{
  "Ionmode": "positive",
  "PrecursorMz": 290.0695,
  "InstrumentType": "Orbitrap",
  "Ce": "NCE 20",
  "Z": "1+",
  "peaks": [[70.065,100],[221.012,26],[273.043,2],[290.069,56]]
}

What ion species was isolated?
[M+H]+
exact_mass_neutral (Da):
289.0618
State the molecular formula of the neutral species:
C14H12ClN3O2
Fragment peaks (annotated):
221.012 C10H6ClN2O2+; 70.065 C4H8N+
Inferred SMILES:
O=c1nc(C2CCCN2)[nH]c2c1oc1ccc(Cl)cc12
